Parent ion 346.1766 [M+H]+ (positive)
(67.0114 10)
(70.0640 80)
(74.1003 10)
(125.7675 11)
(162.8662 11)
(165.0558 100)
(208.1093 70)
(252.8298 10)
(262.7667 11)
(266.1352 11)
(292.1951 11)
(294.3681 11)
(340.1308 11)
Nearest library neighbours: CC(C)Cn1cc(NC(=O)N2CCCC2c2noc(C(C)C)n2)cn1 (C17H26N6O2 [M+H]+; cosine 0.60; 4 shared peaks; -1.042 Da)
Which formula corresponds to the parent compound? C18H23N3O4
Top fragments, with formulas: 208.1093 C10H14N3O2+, 70.0640 C4H8N+
RDBE: 9
SMILES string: COc1ccc(C2CCCN2C(=O)NCc2cc(C)no2)cc1OC
Instrument: Bruker timsTOF Pro 2
Energy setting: 20 eV
Collision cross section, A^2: 169.2
